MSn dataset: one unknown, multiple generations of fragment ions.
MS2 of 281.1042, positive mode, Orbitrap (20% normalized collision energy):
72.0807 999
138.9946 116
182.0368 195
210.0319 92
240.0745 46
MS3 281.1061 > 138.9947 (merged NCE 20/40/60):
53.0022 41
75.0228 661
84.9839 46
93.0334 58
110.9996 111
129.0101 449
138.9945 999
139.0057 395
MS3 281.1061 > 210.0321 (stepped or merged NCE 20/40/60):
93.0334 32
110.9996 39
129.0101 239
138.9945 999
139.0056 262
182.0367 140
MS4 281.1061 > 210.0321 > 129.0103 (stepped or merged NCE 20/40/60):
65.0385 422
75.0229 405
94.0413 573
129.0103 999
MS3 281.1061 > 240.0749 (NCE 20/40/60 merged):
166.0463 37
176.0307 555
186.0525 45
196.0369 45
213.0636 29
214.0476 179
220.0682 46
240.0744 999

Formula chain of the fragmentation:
C14H18ClN2O2+ -(C7H14N2O)-> C7H4ClO+
C14H18ClN2O2+ -(C4H9N)-> C10H9ClNO2+
adduct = [M+H]+
formula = C14H17ClN2O2
smiles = CC(NC(=O)c1ccc(Cl)cc1)C(=O)N1CCCC1
